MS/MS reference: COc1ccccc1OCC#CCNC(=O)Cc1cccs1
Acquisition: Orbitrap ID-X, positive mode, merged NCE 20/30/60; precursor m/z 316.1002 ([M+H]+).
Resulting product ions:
68.0492;62.5 [C4H6N+] 91.0539;2.2 [C7H7+] 97.0104;83.7 [C5H5S+] 115.0540;6.0 [C9H7+] 143.0489;4.7 [C10H7O+] 160.0755;2.8 [C10H10NO+] 175.0753;14.1 [C11H11O2+] 192.0476;100.0 [C10H10NOS+] 192.1016;3.8 [C11H14NO2+] 193.0554;4.1 [C10H11NOS+]
